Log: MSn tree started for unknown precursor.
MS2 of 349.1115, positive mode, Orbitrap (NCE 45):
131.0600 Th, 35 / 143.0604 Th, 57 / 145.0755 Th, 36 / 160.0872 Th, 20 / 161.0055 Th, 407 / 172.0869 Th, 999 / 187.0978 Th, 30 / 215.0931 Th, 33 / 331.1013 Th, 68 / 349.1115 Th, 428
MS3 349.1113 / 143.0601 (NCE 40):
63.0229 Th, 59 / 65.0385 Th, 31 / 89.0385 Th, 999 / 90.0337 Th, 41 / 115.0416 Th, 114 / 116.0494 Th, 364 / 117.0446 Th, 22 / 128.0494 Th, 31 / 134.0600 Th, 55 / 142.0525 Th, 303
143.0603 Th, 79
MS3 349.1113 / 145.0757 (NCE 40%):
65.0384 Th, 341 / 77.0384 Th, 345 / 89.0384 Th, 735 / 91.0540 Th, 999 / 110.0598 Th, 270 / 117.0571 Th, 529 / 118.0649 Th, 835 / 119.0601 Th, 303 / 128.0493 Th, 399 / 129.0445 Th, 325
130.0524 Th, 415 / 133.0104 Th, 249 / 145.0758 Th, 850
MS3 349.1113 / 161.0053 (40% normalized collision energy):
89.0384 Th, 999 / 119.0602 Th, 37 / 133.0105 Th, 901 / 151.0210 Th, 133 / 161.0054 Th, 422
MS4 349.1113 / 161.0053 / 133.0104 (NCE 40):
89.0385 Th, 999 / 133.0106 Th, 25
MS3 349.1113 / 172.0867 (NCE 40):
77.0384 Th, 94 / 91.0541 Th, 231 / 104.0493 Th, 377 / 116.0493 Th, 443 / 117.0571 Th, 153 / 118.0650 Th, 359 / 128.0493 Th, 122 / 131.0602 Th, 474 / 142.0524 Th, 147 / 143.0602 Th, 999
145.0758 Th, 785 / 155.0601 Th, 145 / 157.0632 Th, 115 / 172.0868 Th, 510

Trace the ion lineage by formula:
C19H17N4OS+, minus C10H10N2OS gives C9H7N2+
C19H17N4OS+, minus C10H12N4 gives C9H5OS+, minus CO gives C8H5S+
C19H17N4OS+, minus C9H7NOS gives C10H10N3+
1. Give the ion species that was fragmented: [M+H]+
2. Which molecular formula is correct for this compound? C19H16N4OS
3. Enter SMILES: Cn1cc(-c2ccc(CNC(=O)c3cc4ccccc4s3)cn2)cn1
